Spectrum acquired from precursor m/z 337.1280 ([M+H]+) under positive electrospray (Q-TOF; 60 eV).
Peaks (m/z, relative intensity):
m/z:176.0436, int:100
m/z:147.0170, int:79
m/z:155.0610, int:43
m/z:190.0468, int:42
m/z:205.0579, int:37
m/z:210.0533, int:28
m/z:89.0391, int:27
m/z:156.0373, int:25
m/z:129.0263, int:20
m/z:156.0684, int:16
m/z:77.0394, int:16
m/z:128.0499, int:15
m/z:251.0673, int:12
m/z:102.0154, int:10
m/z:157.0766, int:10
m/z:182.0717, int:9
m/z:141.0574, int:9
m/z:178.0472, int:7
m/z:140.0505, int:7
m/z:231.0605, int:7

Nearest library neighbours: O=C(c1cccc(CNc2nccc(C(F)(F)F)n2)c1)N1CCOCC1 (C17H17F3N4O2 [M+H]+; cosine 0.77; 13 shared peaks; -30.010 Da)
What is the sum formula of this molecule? C16H15F3N4O
Give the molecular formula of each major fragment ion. 182.0717 C11H8N3+, 176.0436 C6H5F3N3+, 156.0684 C10H8N2+, 156.0373 C6H4F2N3+, 147.0170 C5H2F3N2+, 129.0263 C5H3F2N2+, 128.0499 C9H6N+, 89.0391 C7H5+
Tentative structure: O=C(NC1CC1)c1cccc(CNc2nccc(C(F)(F)F)n2)c1
